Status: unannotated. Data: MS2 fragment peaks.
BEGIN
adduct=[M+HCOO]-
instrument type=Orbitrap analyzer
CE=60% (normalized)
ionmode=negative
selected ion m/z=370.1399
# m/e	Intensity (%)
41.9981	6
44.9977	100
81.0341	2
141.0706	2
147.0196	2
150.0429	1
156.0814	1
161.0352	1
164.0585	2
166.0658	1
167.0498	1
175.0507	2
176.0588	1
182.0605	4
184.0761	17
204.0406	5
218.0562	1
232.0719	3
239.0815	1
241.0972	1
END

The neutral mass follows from [M+HCOO]- as 370.1399 - 44.9982 = 325.1417 Da.
Formula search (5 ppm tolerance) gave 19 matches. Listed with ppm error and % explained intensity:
C12H20N7O2P +0.3 ppm, 100%
C11H16FN9O2 +1.8 ppm, 100%
C18H19N3O3 -2.9 ppm, 100%
Rather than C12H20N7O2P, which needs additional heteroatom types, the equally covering C18H19N3O3 is selected (-2.9 ppm, RDBE 11).
Proposed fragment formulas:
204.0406 C9H6N3O3-, loss of C10H14O2
184.0761 C12H10NO-, loss of C7H10N2O4
182.0605 C12H8NO-, loss of C7H12N2O4
41.9981 CNO-, loss of C18H20N2O4; cyanate
Substructure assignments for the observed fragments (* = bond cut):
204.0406 *Cn1cc(C(=O)N*)cc(C(=O)NC)c1=O
184.0761 *c1cc(*)c(=O)n(Cc2ccccc2)c1
182.0605 *c1cc(*)c(=O)n(Cc2ccccc2)c1
Which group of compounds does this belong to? Pyridines and derivatives / Pyridinecarboxylic acids and derivatives
Annotation: CNC(=O)c1cc(C(=O)NC2CC2)cn(Cc2ccccc2)c1=O, C18H19N3O3
